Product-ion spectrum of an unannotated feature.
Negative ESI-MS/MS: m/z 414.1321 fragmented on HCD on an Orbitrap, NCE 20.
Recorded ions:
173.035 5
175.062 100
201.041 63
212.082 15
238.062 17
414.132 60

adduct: [M-H]-
formula: C21H17N7O3
smiles: Cc1c(C(=O)Nc2cccc(C(=O)Nc3ccncc3)c2)cnn1-c1ccc(=O)[nH]n1
